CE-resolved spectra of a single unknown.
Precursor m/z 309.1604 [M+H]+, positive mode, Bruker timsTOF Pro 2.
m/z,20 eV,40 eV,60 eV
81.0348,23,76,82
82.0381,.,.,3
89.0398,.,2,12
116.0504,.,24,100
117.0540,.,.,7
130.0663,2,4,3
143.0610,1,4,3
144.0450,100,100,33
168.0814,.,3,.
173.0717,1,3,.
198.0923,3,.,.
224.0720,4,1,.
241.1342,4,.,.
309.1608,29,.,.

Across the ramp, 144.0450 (C9H6NO+) is the base peak at the low end and 116.0504 (C8H6N+) at the high end.
{"fragments": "144.0450 C9H6NO+, 116.0504 C8H6N+, 81.0348 C5H5O+", "formula": "C19H20N2O2", "smiles": "O=C(c1ccc2cc[nH]c2c1)N(Cc1ccco1)C1CCCC1"}
